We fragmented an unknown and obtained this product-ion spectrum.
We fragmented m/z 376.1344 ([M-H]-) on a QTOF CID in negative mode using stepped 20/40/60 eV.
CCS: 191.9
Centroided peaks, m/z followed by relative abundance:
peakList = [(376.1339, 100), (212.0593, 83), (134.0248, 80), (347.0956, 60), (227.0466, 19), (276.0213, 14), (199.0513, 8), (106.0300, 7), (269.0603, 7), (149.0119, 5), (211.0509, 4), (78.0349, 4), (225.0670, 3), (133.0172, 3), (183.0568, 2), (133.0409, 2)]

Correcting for [M-H]-, the parent compound comes out at 376.1344 + 1.0073 = 377.1417 Da.
100 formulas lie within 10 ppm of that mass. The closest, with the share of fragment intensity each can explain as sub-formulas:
C17H21FN5O2P 0.0 ppm, 95%
C18H21ClFN5O -0.5 ppm, 89%
C16H17F2N7O2 +1.3 ppm, 95%
C18H23N3O4S +2.0 ppm, 100%
C16H28NO5PS -2.4 ppm, 89%
Note: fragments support C18H23N3O4S best. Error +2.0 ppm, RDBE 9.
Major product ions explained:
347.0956 C16H17N3O4S-, loss of C2H5
269.0603 C11H13N2O4S-, loss of C7H9N
212.0593 C12H8N2O2-, loss of C6H14NO2S
211.0509 C12H7N2O2-, loss of C6H15NO2S
106.0300 C6H4NO-, loss of C12H18N2O3S
Annotation: CCOc1ccc(NC(=O)c2cccnc2)cc1S(=O)(=O)N(CC)CC, C18H23N3O4S
